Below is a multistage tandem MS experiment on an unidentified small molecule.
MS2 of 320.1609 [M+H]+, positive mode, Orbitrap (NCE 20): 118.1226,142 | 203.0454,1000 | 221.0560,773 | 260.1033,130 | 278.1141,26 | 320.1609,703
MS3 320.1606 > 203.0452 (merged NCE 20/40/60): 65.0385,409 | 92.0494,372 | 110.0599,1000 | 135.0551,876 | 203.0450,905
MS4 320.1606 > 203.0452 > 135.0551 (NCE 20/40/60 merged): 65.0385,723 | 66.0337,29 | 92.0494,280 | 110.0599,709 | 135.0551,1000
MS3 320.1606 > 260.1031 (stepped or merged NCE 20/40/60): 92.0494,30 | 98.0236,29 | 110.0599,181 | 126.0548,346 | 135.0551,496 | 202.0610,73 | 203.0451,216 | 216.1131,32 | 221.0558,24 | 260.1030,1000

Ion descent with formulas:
C16H22N3O4+ -(C6H15NO)-> C10H7N2O3+ -(C3O2)-> C7H7N2O+
C16H22N3O4+ -(C3H8O)-> C13H14N3O3+
{"formula": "C16H21N3O4", "smiles": "Cc1ccn2c(=O)c(C(=O)NCCCOC(C)C)c(O)nc2c1"}
